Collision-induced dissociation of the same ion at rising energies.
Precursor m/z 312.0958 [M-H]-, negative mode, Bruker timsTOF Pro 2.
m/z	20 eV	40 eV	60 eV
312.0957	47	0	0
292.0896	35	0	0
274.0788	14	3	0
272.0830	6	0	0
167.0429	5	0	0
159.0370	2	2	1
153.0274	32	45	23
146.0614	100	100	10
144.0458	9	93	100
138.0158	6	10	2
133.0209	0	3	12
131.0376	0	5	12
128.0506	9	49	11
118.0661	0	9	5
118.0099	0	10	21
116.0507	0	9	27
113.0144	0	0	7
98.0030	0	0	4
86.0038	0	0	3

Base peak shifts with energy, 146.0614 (C9H8NO-) first, then 144.0458 (C9H6NO-) at the top of the ramp.
{"fragments": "292.0896 C17H11FN3O-, 274.0788 C17H9FN3-, 153.0274 C7H3F2N2-, 146.0614 C9H8NO-, 144.0458 C9H6NO-, 138.0158 C7H2F2N-, 133.0209 C7H2FN2-, 131.0376 C8H5NO-", "formula": "C17H13F2N3O", "smiles": "N#Cc1cc(F)c(NCC2CC(=O)Nc3ccccc32)c(F)c1"}
